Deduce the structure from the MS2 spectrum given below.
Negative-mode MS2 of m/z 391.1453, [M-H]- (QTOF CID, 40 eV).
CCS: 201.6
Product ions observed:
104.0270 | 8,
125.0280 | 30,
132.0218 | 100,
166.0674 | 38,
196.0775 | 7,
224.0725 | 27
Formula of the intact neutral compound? C23H21FN2O3
Structure, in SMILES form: CC1CN(C(=O)Cc2cccc(OCc3cccnc3)c2)c2ccc(F)cc2O1
Name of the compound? 1-(7-fluoro-2-methyl-3,4-dihydro-2H-1,4-benzoxazin-4-yl)-2-{3-[(pyridin-3-yl)methoxy]phenyl}ethan-1-one
